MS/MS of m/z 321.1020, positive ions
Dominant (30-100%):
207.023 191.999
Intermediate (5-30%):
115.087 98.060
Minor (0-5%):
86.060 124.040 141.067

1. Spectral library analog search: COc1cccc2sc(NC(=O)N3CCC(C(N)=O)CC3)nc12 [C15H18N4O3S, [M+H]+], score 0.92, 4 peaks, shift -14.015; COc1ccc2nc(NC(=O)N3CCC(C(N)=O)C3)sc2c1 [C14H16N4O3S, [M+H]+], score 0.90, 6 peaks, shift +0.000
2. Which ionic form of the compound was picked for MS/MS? [M+H]+
3. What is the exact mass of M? 320.0943
4. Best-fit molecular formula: C14H16N4O3S
5. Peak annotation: 207.023 C9H7N2O2S+, 191.999 C8H4N2O2S+, 115.087 C5H11N2O+
6. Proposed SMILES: C(N)(=O)C1CCN(C(=O)Nc2nc3c(OC)cccc3s2)C1
7. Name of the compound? N1-(4-methoxy-1,3-benzothiazol-2-yl)pyrrolidine-1,3-dicarboxamide
8. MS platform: Bruker timsTOF Pro 2
9. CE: 40 eV
10. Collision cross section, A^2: 172.5
